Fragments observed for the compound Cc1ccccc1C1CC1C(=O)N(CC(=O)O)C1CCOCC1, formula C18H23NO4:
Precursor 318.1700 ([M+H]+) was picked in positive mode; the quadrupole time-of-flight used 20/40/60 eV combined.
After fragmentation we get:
159.081/1.00 [C11H11O+]; 144.057/0.48 [C10H8O+]; 141.071/0.40 [C11H9+]; 131.086/0.30 [C10H11+]; 116.062/0.15 [C9H8+]; 115.055/0.26 [C9H7+]; 91.055/0.12 [C7H7+]
Ion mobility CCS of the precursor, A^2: 174.3
